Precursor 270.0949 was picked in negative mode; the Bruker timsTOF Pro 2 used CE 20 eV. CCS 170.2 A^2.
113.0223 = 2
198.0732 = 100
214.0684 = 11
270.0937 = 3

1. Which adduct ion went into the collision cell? [M-H]-
2. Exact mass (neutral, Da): 271.1020
3. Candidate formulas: C13H15F2NO3 (+0.7 ppm), C19H13NO (+9.1 ppm), C7H18ClN5O4 (-9.4 ppm), C11H14F5NO (+9.7 ppm); 23 CHNOPSFCl formulas within 10 ppm
4. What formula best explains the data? C13H15F2NO3
5. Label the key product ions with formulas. 214.0684 C10H10F2NO2-; 198.0732 C10H10F2NO-
6. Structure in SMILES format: CCC(=O)N(CCC(=O)O)Cc1ccc(F)c(F)c1
7. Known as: 3-{N-[(3,4-difluorophenyl)methyl]propanamido}propanoic acid
